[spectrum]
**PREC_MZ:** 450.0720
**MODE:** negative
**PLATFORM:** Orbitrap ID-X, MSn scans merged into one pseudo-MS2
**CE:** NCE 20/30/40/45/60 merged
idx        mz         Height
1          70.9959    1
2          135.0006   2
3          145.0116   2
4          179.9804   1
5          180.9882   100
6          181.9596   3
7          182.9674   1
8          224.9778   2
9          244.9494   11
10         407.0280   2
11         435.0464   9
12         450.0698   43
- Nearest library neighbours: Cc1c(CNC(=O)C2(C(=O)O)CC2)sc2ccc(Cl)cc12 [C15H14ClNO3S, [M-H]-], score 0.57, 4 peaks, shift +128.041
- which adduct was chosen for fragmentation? [M-H]-
- Formulas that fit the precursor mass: C20H22ClN3O3S2 (+0.4 ppm), C27H18NO2PS (-0.7 ppm), C13H13F4N9O3S (-1.2 ppm); 169 CHNOPSFCl formulas within 5 ppm
- Write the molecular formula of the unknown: C20H22ClN3O3S2
- Which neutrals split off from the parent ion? CH3 (a methyl radical) to 435.0464
- Assigned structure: COc1ccc(NS(=O)(=O)c2sc3ccc(Cl)cc3c2C)cc1N1CCNCC1
